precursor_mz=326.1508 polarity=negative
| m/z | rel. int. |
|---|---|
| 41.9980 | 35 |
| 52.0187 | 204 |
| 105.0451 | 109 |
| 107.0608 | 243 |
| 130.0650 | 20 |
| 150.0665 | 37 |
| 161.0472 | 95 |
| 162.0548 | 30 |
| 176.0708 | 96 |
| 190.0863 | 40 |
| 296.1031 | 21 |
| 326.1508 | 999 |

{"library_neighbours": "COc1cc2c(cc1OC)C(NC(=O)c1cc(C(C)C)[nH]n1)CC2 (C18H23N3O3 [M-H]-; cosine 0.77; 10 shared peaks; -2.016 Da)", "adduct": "[M-H]-", "candidate_formulas": "C18H21N3O3 (-0.7 ppm), C15H25ClF3NO (+1.2 ppm), C15H22FN3O4 (-4.2 ppm), C18H24ClF2N (+4.7 ppm); 18 CHNOPSFCl formulas within 5 ppm", "formula": "C18H21N3O3", "fragments": "107.0608 C6H7N2-; 105.0451 C6H5N2-; 52.0187 C3H2N-", "groups": "amide, methoxy, benzene ring, pyrazole", "smiles": "O(C)c1cc2c(cc1OC)C(NC(=O)c1n[nH]c3c1CCC3)CC2", "name": "N-(5,6-dimethoxy-2,3-dihydro-1H-inden-1-yl)-1,4,5,6-tetrahydrocyclopenta[c]pyrazole-3-carboxamide", "instrument": "Orbitrap ID-X", "collision_energy": "merged NCE 20/45/60"}
